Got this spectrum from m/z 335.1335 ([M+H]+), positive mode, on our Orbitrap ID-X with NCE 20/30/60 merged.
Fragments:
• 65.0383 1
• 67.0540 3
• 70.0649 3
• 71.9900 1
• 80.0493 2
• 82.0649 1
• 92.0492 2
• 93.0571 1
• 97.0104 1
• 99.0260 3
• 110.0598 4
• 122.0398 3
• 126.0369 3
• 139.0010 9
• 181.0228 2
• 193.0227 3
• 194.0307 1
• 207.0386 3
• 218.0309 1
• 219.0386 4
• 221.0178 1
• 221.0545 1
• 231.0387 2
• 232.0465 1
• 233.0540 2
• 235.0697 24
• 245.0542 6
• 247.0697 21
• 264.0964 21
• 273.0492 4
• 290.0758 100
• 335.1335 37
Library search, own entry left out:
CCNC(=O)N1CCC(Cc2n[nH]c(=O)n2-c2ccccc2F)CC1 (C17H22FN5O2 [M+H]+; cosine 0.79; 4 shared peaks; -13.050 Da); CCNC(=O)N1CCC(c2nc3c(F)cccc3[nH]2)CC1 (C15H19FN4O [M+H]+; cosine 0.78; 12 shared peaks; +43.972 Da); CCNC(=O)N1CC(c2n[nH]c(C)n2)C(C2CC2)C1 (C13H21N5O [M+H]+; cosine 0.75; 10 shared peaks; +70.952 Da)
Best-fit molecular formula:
C16H19FN4OS
What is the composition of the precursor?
C16H20FN4OS+
Annotate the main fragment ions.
290.0758 C14H13FN3OS+, 264.0964 C13H15FN3S+, 247.0697 C13H12FN2S+, 245.0542 C13H10FN2S+, 235.0697 C12H12FN2S+
Neutral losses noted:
C2H7N (dimethylamine or ethylamine) to 290.0758
Any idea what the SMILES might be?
N1(C(=O)NCC)CCCC(c2nnc(-c3ccccc3F)s2)C1
